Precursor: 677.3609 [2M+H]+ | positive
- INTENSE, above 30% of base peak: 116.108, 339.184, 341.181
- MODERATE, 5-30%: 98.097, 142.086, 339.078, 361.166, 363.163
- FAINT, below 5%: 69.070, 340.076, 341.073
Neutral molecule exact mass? 338.1761. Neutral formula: C18H27ClN2O2. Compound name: N-[3-(3-chlorophenyl)-2,2-dimethylpropyl]-3-(1-hydroxyethyl)pyrrolidine-1-carboxamide. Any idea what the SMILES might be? CC(O)C1CCN(C(=O)NCC(C)(C)Cc2cccc(Cl)c2)C1. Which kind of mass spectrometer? Bruker timsTOF Pro 2. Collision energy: stepped 20/40/60 eV. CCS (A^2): 258.2.
